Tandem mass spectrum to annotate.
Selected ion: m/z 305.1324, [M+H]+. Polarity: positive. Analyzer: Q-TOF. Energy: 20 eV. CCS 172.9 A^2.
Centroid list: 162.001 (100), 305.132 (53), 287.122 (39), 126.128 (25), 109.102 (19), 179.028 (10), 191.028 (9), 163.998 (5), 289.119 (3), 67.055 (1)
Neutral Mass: 304.1245
Precursor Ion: C16H21N2O2S+
Fragments: 287.122 C16H19N2OS+; 191.028 C9H7N2OS+; 179.028 C8H7N2OS+; 162.001 C8H4NOS+; 126.128 C8H16N+; 109.102 C8H13+
Neutral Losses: H2O (water) to 287.122
Formula: C16H20N2O2S
Rdbe: 8
Groups: amide; alcohol; benzene ring; pyrrolidine; thiazole
Smiles: CCCC1(CO)CCCN1C(=O)c1ccc2ncsc2c1
Name: [1-(1,3-benzothiazole-6-carbonyl)-2-propylpyrrolidin-2-yl]methanol
